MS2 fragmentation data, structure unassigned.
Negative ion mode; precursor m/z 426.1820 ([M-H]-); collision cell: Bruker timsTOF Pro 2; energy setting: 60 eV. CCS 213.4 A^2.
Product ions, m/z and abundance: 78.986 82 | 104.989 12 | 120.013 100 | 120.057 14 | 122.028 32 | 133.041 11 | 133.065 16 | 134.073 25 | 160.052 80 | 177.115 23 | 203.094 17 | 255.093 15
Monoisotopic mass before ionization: 427.1889
Precursor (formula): C18H28N5O5S-
Which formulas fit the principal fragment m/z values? 160.052 C8H6N3O-; 120.013 C3H6NO2S-; 78.986 CH3O2S-
What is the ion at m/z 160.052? C8H6N3O-
Going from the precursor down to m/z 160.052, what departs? C10H22N2O4S
From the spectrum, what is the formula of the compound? C18H29N5O5S
What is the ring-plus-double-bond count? 7
Annotated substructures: methoxy, aniline nitrogen, sulfonamide, urea, pyridine, piperazine, morpholine
Which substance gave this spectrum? N-[6-(4-methanesulfonylpiperazin-1-yl)pyridin-3-yl]-3-(2-methoxyethyl)morpholine-4-carboxamide
Q: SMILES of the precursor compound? COCCC1COCCN1C(=O)Nc1ccc(N2CCN(S(C)(=O)=O)CC2)nc1
